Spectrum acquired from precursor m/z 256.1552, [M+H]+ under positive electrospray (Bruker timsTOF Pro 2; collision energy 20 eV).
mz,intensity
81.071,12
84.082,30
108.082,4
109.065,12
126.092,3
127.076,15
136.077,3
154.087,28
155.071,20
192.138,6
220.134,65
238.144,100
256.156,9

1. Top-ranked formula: C13H21NO4
2. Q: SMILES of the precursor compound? O=C(O)C1CCCC(C(=O)NCC2(CO)CC2)C1
